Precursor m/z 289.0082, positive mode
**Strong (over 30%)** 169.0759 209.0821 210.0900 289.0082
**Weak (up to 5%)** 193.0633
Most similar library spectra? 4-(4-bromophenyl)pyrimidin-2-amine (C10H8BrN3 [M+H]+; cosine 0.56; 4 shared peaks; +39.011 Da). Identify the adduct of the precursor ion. [M+H]+. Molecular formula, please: C12H9BrN4. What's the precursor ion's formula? C12H10BrN4+. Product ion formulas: 210.0900 C12H10N4+, 209.0821 C12H9N4+. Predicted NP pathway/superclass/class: Alkaloids > Histidine alkaloids. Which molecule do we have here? 4-(5-bromo-1H-indol-3-yl)pyrimidin-2-amine. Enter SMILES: Nc1nccc(-c2c[nH]c3ccc(Br)cc23)n1. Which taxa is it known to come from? Aplidium meridianum. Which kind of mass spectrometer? Orbitrap ID-X. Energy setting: stepped or merged NCE 20/45/60.
